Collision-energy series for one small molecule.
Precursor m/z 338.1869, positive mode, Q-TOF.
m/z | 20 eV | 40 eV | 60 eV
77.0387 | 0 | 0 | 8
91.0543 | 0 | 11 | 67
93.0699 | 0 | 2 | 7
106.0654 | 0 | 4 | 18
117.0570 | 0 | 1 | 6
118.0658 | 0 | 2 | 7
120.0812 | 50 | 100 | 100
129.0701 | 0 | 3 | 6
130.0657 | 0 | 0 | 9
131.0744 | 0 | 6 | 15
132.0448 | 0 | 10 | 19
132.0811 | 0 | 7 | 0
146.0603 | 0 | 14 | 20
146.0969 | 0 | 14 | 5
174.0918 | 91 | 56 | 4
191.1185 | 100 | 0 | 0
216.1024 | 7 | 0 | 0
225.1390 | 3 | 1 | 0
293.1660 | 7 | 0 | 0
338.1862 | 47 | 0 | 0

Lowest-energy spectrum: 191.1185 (C11H15N2O+) on top. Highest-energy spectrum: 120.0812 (C8H10N+) on top.
Q: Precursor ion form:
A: [M+H]+
Q: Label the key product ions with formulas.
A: 191.1185 C11H15N2O+, 174.0918 C11H12NO+, 146.0969 C10H12N+, 146.0603 C9H8NO+, 132.0448 C8H6NO+, 131.0744 C9H9N+, 120.0812 C8H10N+, 106.0654 C7H8N+
Q: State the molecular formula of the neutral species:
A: C20H23N3O2
Q: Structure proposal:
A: Cc1ccccc1NCC(=O)NCc1cccc(NC(=O)C2CC2)c1
